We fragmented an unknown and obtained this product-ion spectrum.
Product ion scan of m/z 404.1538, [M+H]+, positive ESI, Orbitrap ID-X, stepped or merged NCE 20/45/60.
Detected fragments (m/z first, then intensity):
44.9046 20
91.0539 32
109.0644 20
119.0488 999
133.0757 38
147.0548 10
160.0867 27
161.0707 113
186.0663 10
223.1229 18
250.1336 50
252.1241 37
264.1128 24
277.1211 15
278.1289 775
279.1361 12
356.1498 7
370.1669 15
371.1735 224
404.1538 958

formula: C22H21N5OS
groups: amide, thioether, benzene ring, imidazole, pyrimidine
smiles: C(=O)(Nc1ccc2c(c1)nc(CSc1nccc(C)n1)n2C)c1ccc(C)cc1
name: 4-methyl-N-(1-methyl-2-{[(4-methyl-2-pyrimidinyl)sulfanyl]methyl}-1H-benzimidazol-5-yl)benzamide
